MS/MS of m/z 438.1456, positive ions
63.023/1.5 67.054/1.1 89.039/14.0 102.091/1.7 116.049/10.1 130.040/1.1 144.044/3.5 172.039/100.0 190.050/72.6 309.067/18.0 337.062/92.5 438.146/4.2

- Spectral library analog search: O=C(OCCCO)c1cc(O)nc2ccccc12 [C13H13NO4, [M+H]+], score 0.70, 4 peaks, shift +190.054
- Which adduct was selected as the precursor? [M+H]+
- what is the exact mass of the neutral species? 437.1387
- Possible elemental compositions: C23H20FN3O5 (-0.9 ppm), C29H18F3N (-1.9 ppm), C16H17F6N7O (-3.6 ppm); 107 CHNOPSFCl formulas within 5 ppm
- Write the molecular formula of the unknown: C23H20FN3O5
- Fragment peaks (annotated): 337.062 C18H10FN2O4+, 309.067 C17H10FN2O3+
- Structure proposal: O=C(Cn1c(=O)n(-c2ccc(F)cc2)c(=O)c2oc3ccccc3c21)NCC1CCCO1
- MS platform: Orbitrap ID-X, MSn scans merged into one pseudo-MS2
- Collision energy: merged NCE 15/20/40/60
